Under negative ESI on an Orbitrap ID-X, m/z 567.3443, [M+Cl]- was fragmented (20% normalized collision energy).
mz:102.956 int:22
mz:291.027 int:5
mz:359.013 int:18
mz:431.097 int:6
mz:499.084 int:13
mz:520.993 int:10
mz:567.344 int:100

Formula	C32H52O6
Groups	ester, ketone, alcohol, steroid-type tetracycle
Smiles	CC1(C)C(=O)CCC2(C)C1CCC1(C)C2C(O)CC2=C(C(C)CC(O)C(OC(C)=O)C(C)(C)O)CCC21C
Name	alisol A 24-acetate
Main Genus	Alisma
